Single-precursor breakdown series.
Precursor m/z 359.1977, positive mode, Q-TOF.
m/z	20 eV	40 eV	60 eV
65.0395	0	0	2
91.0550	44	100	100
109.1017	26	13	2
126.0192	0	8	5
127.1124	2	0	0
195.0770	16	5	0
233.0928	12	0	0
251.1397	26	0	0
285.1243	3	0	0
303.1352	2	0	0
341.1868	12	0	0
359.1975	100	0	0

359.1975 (C20H27N2O4+) dominates at low energy and 91.0550 (C7H7+) at high energy.
Adduct: [M+H]+
Fragments: 341.1868 C20H25N2O3+, 251.1397 C13H19N2O3+, 233.0928 C12H13N2O3+, 195.0770 C9H11N2O3+, 109.1017 C8H13+, 91.0550 C7H7+
Formula: C20H26N2O4
Smiles: COc1cc(C(=O)N(Cc2ccccc2)C2CC(C)(C)OC2(C)C)on1
